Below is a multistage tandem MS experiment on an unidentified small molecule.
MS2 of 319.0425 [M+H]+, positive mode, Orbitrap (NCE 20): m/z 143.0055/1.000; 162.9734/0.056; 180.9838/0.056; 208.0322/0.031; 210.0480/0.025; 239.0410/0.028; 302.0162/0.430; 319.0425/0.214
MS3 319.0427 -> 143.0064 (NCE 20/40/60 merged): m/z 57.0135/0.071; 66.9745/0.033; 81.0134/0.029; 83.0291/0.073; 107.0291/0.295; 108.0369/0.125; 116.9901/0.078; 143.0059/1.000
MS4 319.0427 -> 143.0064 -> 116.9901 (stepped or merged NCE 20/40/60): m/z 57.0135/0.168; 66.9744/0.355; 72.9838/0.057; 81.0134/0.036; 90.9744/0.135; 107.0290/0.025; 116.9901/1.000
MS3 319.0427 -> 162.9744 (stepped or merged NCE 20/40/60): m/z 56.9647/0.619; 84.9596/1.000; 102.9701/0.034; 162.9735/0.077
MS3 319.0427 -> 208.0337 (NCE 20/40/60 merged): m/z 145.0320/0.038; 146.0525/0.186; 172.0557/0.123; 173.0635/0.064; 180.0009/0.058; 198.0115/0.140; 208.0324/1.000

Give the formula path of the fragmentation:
C11H13ClFN4O2S+ -(C4H8N4O2S)-> C7H5ClF+ -(C2H2)-> C5H3ClF+
Best-fit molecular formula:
C11H12ClFN4O2S
Molecular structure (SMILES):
NS(=O)(=O)CCc1cn(Cc2ccc(F)c(Cl)c2)nn1
